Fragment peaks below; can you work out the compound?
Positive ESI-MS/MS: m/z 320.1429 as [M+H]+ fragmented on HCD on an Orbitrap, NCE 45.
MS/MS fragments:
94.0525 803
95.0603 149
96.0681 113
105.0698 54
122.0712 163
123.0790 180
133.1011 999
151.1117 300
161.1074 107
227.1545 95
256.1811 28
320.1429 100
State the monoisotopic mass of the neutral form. 319.1354. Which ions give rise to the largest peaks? 133.1011 C10H13+, 123.0790 C6H9N3+, 122.0712 C6H8N3+, 96.0681 C5H8N2+, 95.0603 C5H7N2+, 94.0525 C5H6N2+. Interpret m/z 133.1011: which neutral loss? C6H9N3O2S. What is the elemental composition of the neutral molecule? C16H21N3O2S. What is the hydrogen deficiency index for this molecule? 8. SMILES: Cc1cc(C)c(C)c(S(=O)(=O)N2CCc3nc[nH]c3C2)c1C. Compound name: 5-(2,3,5,6-TETRAMETHYLBENZENESULFONYL)-1H,4H,5H,6H,7H-IMIDAZO[4,5-C]PYRIDINE.
